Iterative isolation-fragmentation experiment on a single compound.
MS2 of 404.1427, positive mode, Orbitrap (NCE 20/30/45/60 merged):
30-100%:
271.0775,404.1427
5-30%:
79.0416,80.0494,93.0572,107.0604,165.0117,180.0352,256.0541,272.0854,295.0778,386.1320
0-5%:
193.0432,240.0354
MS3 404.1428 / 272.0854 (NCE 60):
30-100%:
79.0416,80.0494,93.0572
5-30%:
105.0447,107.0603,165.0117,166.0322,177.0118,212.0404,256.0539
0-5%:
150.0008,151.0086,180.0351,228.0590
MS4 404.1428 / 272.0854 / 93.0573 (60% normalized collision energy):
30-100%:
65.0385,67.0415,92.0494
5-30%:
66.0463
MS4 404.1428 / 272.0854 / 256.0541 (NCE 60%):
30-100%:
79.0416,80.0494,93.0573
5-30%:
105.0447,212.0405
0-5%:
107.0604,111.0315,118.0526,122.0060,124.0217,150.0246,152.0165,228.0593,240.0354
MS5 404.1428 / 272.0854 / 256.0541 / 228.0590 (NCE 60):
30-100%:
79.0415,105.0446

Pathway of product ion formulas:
C23H22N3O2S+, minus C9H8O gives C14H14N3OS+, minus C8H7N2OS gives C6H7N+
C23H22N3O2S+, minus C9H8O gives C14H14N3OS+, minus CH4 gives C13H10N3OS+, minus CO gives C12H10N3S+
{"adduct": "[M+H]+", "formula": "C23H21N3O2S", "smiles": "c1cccc(CCC(=O)N(Cc2ccncc2)c2nc3ccc(OC)cc3s2)c1"}
